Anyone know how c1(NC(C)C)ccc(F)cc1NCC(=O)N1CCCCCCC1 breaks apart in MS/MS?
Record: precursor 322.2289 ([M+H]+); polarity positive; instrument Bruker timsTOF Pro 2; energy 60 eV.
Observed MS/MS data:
- Strong, above 30% of base peak: 112.056,137.052,139.067
- Medium, 5-30%: 92.050,95.030,110.041,111.049,114.129,126.059,151.067,153.083
- Weak, below 5%: 125.051
